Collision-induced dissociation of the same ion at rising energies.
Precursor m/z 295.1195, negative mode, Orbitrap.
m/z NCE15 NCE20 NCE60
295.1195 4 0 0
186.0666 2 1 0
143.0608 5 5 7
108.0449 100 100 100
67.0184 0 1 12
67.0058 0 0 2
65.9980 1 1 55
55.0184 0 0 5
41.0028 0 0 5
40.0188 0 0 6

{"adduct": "[M-H]-", "fragments": "108.0449 C6H6NO-; 65.9980 C3NO-", "formula": "C16H16N4O2", "smiles": "CC(NC(=O)c1cc(C2CC2)on1)c1nc2ccccc2[nH]1"}
